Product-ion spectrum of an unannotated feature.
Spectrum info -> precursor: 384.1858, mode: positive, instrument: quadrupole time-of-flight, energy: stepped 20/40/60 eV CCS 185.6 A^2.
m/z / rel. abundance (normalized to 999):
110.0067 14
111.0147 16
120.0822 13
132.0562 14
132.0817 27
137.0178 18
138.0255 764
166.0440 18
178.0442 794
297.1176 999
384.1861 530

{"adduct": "[M+H]+", "formula": "C20H25N5OS", "smiles": "Cn1cc(-c2csc(CNc3ccc(CCN4CCOCC4)cc3)n2)cn1"}
